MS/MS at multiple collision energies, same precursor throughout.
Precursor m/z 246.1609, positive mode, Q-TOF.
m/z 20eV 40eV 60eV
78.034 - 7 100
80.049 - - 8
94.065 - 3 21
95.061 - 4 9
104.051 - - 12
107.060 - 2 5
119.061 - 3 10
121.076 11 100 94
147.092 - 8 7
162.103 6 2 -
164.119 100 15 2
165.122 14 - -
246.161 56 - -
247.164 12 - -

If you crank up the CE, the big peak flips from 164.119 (C9H14N3+) to 78.034 (C5H4N+).
ADDUCT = [M+H]+
FRAGMENTS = 164.119 C9H14N3+; 121.076 C7H9N2+; 119.061 C7H7N2+; 104.051 C7H6N+; 94.065 C6H8N+; 78.034 C5H4N+
FORMULA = C14H19N3O
SMILES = O=C(C1CCC1)N1CCN(c2ccccn2)CC1
